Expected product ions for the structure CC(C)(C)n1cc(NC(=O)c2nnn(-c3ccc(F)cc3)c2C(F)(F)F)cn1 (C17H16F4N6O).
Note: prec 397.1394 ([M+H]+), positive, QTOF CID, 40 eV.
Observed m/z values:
strong (>30%): 110.0354 [C4H4N3O+] 230.0229 253.0522
medium (5-30%): 82.0400 [C3H4N3+] 184.0374 225.0521 269.0335 341.0765 [C13H9F4N6O+]
